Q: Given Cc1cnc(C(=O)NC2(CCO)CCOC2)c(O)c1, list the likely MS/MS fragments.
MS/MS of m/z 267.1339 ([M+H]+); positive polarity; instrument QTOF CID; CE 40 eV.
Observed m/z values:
108.0446 / 999 C6H6NO+
136.0394 / 496 C7H6NO2+
135.0555 / 344 C7H7N2O+
97.0649 / 179 C6H9O+
79.0541 / 142 C6H7+
77.0380 / 99 C6H5+
69.0693 / 71 C5H9+
80.0494 / 68 C5H6N+
67.0533 / 25 C5H7+
